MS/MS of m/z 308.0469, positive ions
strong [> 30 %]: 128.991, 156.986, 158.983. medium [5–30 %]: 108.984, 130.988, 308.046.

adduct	[M+H-NH3]+
formula	C13H13ClF4N2O
precursor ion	C13H11ClF4NO+
smiles	NC1CCC(C(F)(F)F)N(C(=O)c2ccc(Cl)cc2F)C1
instrument	Bruker timsTOF Pro 2
collision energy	20/40/60 eV combined
ccs	153.9
